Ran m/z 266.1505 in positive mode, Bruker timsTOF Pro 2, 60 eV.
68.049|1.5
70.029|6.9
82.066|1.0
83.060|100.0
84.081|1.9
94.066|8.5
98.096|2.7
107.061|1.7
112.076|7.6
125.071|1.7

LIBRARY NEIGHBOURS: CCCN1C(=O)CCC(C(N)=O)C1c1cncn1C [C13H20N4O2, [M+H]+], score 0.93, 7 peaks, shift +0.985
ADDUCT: [M+H]+
CANDIDATE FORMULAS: C10H20FN3O4 (-2.1 ppm), C13H19N3O3 (+2.2 ppm), C11H21F2N3S (+3.0 ppm), C11H24NO4P (-4.0 ppm), C11H16FN7 (-7.2 ppm); 10 CHNOPSFCl formulas within 10 ppm
FORMULA: C13H19N3O3
SMILES: CCCN1C(=O)CCC(C(=O)O)C1c1cncn1C
